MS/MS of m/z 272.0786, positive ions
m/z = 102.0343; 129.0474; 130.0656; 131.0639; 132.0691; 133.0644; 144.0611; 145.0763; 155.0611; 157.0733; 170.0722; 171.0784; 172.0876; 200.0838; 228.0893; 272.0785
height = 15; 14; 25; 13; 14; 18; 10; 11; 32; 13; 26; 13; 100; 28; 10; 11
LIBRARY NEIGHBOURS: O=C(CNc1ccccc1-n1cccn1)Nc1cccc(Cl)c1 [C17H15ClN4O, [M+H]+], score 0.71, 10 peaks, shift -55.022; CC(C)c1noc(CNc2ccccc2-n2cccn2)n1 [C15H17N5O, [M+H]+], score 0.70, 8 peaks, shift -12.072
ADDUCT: [M+H]+
FORMULA: C12H9N5O3
FRAGMENTS: 228.0893 C11H10N5O+, 130.0656 C9H8N+, 102.0343 C7H4N+
SMILES: C12(C(=O)O)CCC(=O)N1c1ccccc1-c1nnnn12
INSTRUMENT: Bruker timsTOF Pro 2
COLLISION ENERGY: 20/40/60 eV combined
CCS: 154.3
